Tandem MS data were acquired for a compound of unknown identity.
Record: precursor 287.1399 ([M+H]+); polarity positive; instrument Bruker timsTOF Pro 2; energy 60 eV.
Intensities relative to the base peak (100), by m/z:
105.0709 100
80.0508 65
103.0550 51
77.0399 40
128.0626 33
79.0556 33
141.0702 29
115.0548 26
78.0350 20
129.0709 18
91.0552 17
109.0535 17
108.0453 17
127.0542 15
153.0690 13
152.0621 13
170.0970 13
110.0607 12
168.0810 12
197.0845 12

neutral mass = 286.1317
fragments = 115.0548 C9H7+; 105.0709 C8H9+; 103.0550 C8H7+; 91.0552 C7H7+; 80.0508 C5H6N+; 79.0556 C6H7+; 78.0350 C5H4N+; 77.0399 C6H5+
diagnostic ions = 91.0552 = benzyl/tropylium, 77.0399 = phenyl
formula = C16H18N2O3
smiles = COCc1cccc(CNC(=O)c2ccn(C)c(=O)c2)c1
